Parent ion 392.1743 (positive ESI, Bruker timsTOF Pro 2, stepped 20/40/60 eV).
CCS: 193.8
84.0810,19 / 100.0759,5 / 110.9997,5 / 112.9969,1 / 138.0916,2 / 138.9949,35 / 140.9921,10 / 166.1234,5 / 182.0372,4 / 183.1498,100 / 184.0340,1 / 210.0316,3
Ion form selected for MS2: [M+H]+. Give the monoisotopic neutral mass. 391.1663. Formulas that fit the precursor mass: C13H26ClN9OS (+0.2 ppm), C11H19F6N9 (+0.7 ppm), C20H26ClN3O3 (+1.9 ppm), C15H23F6N3O2 (-6.2 ppm), C17H28Cl2FN5 (-9.1 ppm); 102 CHNOPSFCl formulas within 10 ppm. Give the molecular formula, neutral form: C20H26ClN3O3. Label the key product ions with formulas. 183.1498 C10H19N2O+, 182.0372 C9H9ClNO+, 166.1234 C10H16NO+, 138.9949 C7H4ClO+, 110.9997 C6H4Cl+, 100.0759 C5H10NO+, 84.0810 C5H10N+. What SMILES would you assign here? CC(NC(=O)c1ccc(Cl)cc1)C(=O)N1CCC(N2CCCCC2=O)CC1.
